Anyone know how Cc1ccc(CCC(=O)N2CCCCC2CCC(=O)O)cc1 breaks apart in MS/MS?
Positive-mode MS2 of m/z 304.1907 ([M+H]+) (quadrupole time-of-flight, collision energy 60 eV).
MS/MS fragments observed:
77.039 ... 11 "C6H5+"; 79.055 ... 13 "C6H7+"; 81.070 ... 5 "C6H9+"; 84.045 ... 7 "C4H6NO+"; 91.054 ... 8 "C7H7+"; 95.086 ... 4 "C7H11+"; 96.081 ... 4 "C6H10N+"; 103.055 ... 12 "C8H7+"; 105.071 ... 67 "C8H9+"; 117.070 ... 5 "C9H9+"
119.086 ... 11 "C9H11+"; 122.097 ... 8 "C8H12N+"; 138.092 ... 9 "C8H12NO+"; 140.108 ... 100 "C8H14NO+"
